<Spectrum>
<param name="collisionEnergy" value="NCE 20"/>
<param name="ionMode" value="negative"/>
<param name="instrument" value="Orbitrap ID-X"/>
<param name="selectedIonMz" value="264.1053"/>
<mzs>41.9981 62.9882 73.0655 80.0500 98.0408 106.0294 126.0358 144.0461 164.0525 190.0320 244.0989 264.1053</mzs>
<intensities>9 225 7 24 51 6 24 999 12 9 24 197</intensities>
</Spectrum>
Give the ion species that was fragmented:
[M-H]-
Looking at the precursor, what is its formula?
C11H16F2NO4-
How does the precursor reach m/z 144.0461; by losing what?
C5H9FO2
Formula:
C11H17F2NO4
Functional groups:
carboxylic acid; carbamate; piperidine
Putative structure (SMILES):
CC(C)(C)OC(=O)N1CCC(F)(F)C(C(=O)O)C1
